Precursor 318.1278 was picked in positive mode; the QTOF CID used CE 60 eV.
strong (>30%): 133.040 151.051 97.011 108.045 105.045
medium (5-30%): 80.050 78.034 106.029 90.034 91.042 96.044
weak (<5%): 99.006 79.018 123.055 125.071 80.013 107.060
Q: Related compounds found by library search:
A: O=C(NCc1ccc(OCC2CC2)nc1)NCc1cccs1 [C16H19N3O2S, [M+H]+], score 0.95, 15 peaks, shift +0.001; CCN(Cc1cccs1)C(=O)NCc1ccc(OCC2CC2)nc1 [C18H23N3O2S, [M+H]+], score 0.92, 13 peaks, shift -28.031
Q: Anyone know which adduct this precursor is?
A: [M+H]+
Q: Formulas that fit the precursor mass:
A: C14H13F2N7 (+1.5 ppm), C16H19N3O2S (+2.3 ppm), C8H15F4N7O2 (-5.7 ppm); 50 CHNOPSFCl formulas within 10 ppm
Q: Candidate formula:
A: C16H19N3O2S
Q: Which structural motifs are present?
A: urea, pyridine, thiophene
Q: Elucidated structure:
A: O=C(NCc1ccc(OCC2CC2)nc1)NCc1ccsc1
